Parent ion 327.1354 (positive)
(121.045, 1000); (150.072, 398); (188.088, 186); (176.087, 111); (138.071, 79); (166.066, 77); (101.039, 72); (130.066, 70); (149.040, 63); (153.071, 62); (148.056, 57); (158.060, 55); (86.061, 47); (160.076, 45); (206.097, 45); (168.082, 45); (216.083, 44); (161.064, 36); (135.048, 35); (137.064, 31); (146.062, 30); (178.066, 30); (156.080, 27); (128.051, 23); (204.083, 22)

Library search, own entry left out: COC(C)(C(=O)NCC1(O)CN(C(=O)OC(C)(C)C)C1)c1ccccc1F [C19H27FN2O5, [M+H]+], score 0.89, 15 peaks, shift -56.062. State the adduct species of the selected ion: [M+H]+. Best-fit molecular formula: C18H18N2O4. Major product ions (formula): 160.076 C10H10NO+, 158.060 C10H8NO+, 130.066 C9H8N+, 101.039 C8H5+, 86.061 C4H8NO+. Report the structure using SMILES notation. Cc1ccn(CC(=O)N2CCc3ccccc3C2C(=O)O)c(=O)c1. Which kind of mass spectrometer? Bruker timsTOF Pro 2. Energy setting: 40 eV. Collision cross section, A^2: 171.7.
